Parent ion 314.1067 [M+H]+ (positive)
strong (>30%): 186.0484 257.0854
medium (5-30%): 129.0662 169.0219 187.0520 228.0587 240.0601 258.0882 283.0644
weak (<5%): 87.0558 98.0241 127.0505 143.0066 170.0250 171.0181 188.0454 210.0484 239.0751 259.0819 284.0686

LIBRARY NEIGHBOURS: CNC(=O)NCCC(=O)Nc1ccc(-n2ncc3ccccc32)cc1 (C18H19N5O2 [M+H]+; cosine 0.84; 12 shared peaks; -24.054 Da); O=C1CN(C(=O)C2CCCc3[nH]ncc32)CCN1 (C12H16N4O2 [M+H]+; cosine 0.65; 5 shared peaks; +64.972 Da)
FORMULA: C14H17ClFN3O2
NEUTRAL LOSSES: CH5N (methylamine) to 283.0644
RDBE: 7
SMILES: Clc1ccc(C2CC2NC(=O)CCNC(=O)NC)cc1F
INSTRUMENT: Bruker timsTOF Pro 2
COLLISION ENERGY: 20 eV
CCS: 180.3
